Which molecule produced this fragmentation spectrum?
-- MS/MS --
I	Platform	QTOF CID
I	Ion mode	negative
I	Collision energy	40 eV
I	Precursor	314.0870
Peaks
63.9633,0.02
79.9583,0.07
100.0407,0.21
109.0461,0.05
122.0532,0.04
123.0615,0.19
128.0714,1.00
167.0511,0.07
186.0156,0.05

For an [M-H]- ion, the uncharged species has mass 314.0870 + 1.0073 = 315.0943 Da.
45 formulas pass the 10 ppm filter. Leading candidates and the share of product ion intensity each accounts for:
C12H12F3N5O2 -0.1 ppm, 92%
C14H18FNO4S +0.7 ppm, 100%
C11H19F2NO5S -2.9 ppm, 93%
C9H13F4N5O3 -3.7 ppm, 92%
C8H19FN5O3PS +4.0 ppm, 100%
Candidate C14H18FNO4S preferred (+0.7 ppm, RDBE 6); candidates such as C8H19FN5O3PS achieve the same coverage only with more heteroatom kinds.
Fragment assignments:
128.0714 C6H10NO2-, loss of C8H7FO2S
123.0615 C8H8F-, loss of C6H9NO4S
109.0461 C7H6F-, loss of C7H11NO4S
100.0407 C4H6NO2-, loss of C10H11FO2S
79.9583 O3S-, loss of C14H17FNO
These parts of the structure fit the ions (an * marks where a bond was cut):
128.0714 *N(CC(=O)O)C1CCC1
123.0615 *Cc1ccc(C)c(F)c1
109.0461 *c1ccc(C)c(F)c1
Output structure Cc1ccc(CS(=O)(=O)N(CC(=O)O)C2CCC2)cc1F, formula C14H18FNO4S.
